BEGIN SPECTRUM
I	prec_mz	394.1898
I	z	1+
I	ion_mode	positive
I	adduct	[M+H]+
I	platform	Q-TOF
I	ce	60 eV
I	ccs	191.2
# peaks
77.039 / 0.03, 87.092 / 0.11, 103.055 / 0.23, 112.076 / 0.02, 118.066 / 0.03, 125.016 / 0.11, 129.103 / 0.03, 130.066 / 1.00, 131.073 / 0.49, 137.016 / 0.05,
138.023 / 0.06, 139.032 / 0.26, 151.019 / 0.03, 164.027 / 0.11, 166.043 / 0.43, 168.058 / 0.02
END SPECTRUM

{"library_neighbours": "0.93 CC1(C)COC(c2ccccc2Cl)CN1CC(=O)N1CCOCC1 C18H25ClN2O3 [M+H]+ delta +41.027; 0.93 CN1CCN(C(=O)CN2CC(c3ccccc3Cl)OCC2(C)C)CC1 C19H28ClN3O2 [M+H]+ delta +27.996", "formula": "C20H28ClN3O3", "diagnostic_ions": "125.016 = chlorobenzyl", "groups": "amide, tertiary amine, benzene ring, piperazine, morpholine, aryl chloride", "smiles": "c1cccc(Cl)c1C1CN(CC(=O)N2CCN(C(C)=O)CC2)C(C)(C)CO1", "name": "1-(4-acetylpiperazin-1-yl)-2-[2-(2-chlorophenyl)-5,5-dimethylmorpholin-4-yl]ethan-1-one"}
